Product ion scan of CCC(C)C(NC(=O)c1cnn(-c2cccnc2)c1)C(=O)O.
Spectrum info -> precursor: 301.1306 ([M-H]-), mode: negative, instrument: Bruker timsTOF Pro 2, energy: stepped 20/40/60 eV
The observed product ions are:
301.130, 100 / 257.140, 38 / 230.129, 55 / 174.067, 3 / 170.036, 3 / 158.035, 2 / 156.067, 6 / 144.057, 73 / 117.046, 41 / 93.045, 24
